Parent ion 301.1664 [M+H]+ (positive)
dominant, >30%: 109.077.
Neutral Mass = 300.1586
Formula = C16H20N4O2
Groups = methoxy, benzene ring, pyrazole
Smiles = COCCc1ccc2oc(NCc3cn(C)nc3C)nc2c1
Instrument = Bruker timsTOF Pro 2
Collision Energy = 40 eV
Ccs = 174.2
